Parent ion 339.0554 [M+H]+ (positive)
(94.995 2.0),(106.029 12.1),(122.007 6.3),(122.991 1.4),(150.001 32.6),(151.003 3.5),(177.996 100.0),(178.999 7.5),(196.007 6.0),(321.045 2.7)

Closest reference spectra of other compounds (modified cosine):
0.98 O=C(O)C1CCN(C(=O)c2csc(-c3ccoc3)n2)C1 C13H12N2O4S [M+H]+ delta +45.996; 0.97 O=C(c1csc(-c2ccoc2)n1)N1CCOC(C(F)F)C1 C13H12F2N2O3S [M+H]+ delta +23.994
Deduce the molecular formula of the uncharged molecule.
C16H10N4O3S
Give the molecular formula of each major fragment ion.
177.996 C8H4NO2S+; 150.001 C7H4NOS+; 122.007 C6H4NS+
Please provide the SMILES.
O=C(Nc1cccc(-c2nnco2)c1)c1csc(-c2ccoc2)n1
MS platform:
Bruker timsTOF Pro 2
Which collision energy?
40 eV
Collision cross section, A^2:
183.3
